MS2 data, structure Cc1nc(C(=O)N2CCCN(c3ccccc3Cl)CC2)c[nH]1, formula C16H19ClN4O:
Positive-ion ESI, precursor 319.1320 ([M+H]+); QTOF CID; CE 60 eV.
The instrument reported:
81.045	25	C4H5N2+
108.056	7	C5H6N3+
109.040	100	C5H5N2O+
119.073	4	C8H9N+
130.065	4	C9H8N+
140.026	7	C7H7ClN+
154.043	6	C8H9ClN+
Collision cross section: 168.7
